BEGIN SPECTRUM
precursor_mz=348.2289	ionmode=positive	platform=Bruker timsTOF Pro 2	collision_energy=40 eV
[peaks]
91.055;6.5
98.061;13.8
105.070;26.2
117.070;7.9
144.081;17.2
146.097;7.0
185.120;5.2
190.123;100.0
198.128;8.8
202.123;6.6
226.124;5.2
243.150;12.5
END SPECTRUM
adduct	[M+H]+
formula	C19H29N3O3
smiles	NC(=O)CC1(O)CCCN(Cc2ccc(CN3CCOCC3)cc2)C1
